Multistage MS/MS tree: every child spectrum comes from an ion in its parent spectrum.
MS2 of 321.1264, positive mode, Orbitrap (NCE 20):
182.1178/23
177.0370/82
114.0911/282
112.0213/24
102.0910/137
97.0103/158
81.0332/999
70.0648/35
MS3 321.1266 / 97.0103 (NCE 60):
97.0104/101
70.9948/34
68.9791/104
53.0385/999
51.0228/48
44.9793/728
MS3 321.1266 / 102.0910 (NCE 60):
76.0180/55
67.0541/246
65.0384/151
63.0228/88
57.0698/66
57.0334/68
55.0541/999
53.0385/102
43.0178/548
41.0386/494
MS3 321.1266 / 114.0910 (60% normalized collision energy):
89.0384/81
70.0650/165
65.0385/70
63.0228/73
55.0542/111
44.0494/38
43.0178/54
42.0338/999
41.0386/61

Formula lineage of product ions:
C16H21N2O3S+, minus C11H16N2O3 gives C5H5S+
C16H21N2O3S+, minus C11H9NO2S gives C5H12NO+
C16H21N2O3S+, minus C10H9NO2S gives C6H12NO+
Adduct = [M+H]+
Formula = C16H20N2O3S
Smiles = O=C(NCc1cccs1)N(Cc1ccco1)C1CCOCC1
